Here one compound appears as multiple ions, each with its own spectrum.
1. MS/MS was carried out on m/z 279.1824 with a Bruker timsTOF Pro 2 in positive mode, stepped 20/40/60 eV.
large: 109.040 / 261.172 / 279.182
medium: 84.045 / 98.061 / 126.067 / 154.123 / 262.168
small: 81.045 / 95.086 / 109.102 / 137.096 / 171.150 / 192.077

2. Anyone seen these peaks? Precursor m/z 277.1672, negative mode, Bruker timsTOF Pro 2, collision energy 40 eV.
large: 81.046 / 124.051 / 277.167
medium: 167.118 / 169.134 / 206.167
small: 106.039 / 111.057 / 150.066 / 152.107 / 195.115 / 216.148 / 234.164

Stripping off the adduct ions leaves 278.1751 from 279.1824 as [M+H]+, 278.1745 from 277.1672 as [M-H]-.
1. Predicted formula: C14H22N4O2
2. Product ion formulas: from the [M-H]- precursor, 206.167 C12H20N3-, 169.134 C9H17N2O-, 167.118 C9H15N2O-, 124.051 C5H6N3O-, 81.046 C4H5N2-
3. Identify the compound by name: N-[(2S,3R)-2-tert-butyl-6-oxopiperidin-3-yl]-4-methyl-1H-pyrazole-3-carboxamide
4. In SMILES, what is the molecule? Cc1c[nH]nc1C(=O)NC1CCC(=O)NC1C(C)(C)C
